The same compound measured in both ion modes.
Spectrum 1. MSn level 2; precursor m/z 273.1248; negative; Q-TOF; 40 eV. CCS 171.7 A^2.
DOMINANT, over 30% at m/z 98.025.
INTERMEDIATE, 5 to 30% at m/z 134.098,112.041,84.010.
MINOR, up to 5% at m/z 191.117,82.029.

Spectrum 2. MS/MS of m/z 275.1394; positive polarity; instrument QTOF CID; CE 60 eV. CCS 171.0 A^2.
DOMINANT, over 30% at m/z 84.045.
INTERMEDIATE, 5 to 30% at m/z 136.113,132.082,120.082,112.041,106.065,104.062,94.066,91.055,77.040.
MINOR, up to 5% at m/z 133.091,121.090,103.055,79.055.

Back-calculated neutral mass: 274.1321 from 273.1248 as [M-H]-; 274.1321 from 275.1394 as [M+H]+.
1. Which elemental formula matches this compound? C15H18N2O3
2. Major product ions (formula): from the [M+H]+ precursor, 112.041 C5H6NO2+; 94.066 C6H8N+; 91.055 C7H7+; 84.045 C4H6NO+; 77.040 C6H5+
3. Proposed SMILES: CC(C)c1ccc(NC(=O)CN2C(=O)CCC2=O)cc1
